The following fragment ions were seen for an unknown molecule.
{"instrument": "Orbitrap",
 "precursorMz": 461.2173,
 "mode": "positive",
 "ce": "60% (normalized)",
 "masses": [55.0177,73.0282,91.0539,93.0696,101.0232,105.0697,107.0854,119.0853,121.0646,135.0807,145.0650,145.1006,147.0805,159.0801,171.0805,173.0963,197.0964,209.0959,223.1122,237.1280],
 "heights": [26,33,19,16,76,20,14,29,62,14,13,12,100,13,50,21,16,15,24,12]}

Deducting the [M+H]+ adduct from the precursor gives 461.2173 - 1.0073 = 460.2100 Da.
Entry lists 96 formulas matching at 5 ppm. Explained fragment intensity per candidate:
C20H29N8O3P 0.0 ppm, 100%
C25H32O8 +0.7 ppm, 100%
C26H36O3S2 -1.2 ppm, 100%
Equal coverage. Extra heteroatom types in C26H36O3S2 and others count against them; C25H32O8 stands (+0.7 ppm, RDBE 10).
Fragment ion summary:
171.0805 C12H11O+, loss of C13H22O7
147.0805 C10H11O+, loss of C15H22O7
121.0646 C8H9O+, loss of C17H24O7
119.0853 C9H11+, loss of C16H22O8
101.0232 C4H5O3+, loss of C21H28O5
73.0282 C3H5O2+, loss of C22H28O6
55.0177 C3H3O+, loss of C22H30O7
Q: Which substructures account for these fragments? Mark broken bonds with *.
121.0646 *CC1=CC(=O)C=CC1(*)C
101.0232 *C(=O)CCC(=O)O
73.0282 *CCC(=O)O
What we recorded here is Prednisolone hemisuccinate, with formula C25H32O8 and SMILES C1CC2=CC(=O)C=CC2(C)C2C(O)CC3(C)C(CCC3(O)C(=O)COC(=O)CCC(=O)O)C12.
What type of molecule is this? Steroids and steroid derivatives / Pregnane steroids
